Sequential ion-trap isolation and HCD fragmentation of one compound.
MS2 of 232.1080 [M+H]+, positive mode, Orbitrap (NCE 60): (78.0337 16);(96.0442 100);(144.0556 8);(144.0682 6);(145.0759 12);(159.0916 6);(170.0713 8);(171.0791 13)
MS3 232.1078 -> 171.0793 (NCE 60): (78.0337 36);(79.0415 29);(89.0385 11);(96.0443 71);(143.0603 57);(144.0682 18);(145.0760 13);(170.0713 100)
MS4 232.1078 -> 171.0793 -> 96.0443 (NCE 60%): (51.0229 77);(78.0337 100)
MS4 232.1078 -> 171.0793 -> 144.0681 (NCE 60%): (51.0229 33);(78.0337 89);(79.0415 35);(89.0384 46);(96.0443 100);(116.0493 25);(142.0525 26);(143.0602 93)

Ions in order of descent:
C12H14N3O2+ -(C2H5O2)-> C10H9N3+ -(CHN)-> C9H8N2+
Question: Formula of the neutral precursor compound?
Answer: C12H13N3O2
Question: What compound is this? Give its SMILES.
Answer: CC(C)c1cc(C(=O)O)nn1-c1ccccn1
